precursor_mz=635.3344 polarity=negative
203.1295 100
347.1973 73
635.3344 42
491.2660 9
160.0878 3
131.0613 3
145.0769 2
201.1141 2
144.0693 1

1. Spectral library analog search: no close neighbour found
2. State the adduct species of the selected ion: [M-H]-
3. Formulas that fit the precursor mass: C32H45ClN10O2 (+0.2 ppm), C25H51ClF2N6O8 (-1.3 ppm), C30H50ClN8O3P (-2.4 ppm), C23H49F4N10O2PS (-2.8 ppm), C38H40N10 (-3.2 ppm); 235 CHNOPSFCl formulas within 5 ppm
4. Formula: C38H40N10
5. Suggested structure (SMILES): Cc1ccc2nc(CN(CCN(Cc3nc4ccc(C)cc4[nH]3)Cc3nc4ccc(C)cc4[nH]3)Cc3nc4ccc(C)cc4[nH]3)[nH]c2c1
6. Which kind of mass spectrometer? Orbitrap ID-X
7. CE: merged NCE 20/45/60
